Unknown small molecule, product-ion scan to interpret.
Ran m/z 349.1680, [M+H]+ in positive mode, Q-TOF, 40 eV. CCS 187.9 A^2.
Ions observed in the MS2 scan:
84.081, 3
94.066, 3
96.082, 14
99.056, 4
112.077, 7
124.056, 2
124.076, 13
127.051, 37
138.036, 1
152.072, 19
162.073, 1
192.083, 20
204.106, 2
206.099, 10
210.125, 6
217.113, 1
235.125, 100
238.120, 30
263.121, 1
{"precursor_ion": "C17H22FN4O3+", "fragments": "238.120 C11H16N3O3+, 235.125 C13H16FN2O+, 206.099 C12H13FNO+, 192.083 C11H11FNO+, 112.077 C6H10NO+, 99.056 C4H7N2O+, 96.082 C6H10N+", "formula": "C17H21FN4O3", "rdbe": "9", "smiles": "c1(F)ccc(NC(=O)C2CCN(CC(=O)N3CCNC3=O)CC2)cc1"}
